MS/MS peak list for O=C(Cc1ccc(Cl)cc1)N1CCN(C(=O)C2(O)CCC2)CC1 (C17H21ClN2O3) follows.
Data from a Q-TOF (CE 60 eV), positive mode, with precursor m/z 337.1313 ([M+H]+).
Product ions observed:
215.0646: 30
174.0391: 36
172.0754: 42 (C11H10NO+)
125.0158: 999 (C7H6Cl+)
124.0769: 38 (C7H10NO+)
116.0629: 28
99.0007: 40
89.0391: 79 (C7H5+)
87.0922: 318 (C4H11N2+)
71.0498: 44 (C4H7O+)
70.0654: 43 (C4H8N+)
